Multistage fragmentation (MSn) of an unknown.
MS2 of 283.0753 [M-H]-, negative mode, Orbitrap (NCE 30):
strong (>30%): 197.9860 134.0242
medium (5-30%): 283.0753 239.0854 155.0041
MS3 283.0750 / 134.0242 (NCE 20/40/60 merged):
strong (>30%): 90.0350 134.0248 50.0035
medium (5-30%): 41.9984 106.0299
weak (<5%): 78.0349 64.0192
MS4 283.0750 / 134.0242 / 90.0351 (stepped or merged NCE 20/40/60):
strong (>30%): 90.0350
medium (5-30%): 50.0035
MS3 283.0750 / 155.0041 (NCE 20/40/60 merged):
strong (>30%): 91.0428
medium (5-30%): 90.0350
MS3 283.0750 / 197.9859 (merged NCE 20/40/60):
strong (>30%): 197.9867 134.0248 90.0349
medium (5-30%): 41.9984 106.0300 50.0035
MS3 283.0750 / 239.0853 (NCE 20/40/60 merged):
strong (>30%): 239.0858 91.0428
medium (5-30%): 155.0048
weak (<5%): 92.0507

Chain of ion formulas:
C12H15N2O4S-, minus C5H11NO2S gives C7H4NO2-, minus CO2 gives C6H4N-
C12H15N2O4S-, minus C6H10NO2 gives C6H5NO2S-
C12H15N2O4S-, minus C5H11N gives C7H4NO4S-
C12H15N2O4S-, minus CO2 gives C11H15N2O2S-
Best-fit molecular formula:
C12H16N2O4S
Putative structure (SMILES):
c1ccc(NS(=O)(=O)N2CCCCC2)c(C(=O)O)c1
